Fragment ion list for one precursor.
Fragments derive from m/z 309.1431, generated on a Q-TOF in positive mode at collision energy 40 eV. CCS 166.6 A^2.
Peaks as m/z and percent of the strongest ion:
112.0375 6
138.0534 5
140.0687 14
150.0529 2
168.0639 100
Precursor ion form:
[M+H]+
Neutral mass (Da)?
308.1348
Ion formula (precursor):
C13H20F3N2O3+
Which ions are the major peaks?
168.0639 C6H9F3NO+; 140.0687 C5H9F3N+; 138.0534 C5H7F3N+; 112.0375 C3H5F3N+
Ion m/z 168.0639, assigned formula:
C6H9F3NO+
Neutral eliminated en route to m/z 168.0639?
C7H11NO2
What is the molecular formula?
C13H19F3N2O3
DBE:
4
Functional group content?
amide, tertiary amine, morpholine, trifluoromethyl
Structure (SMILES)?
O=C(NC1CC2CCC1O2)C1COCCN1CC(F)(F)F
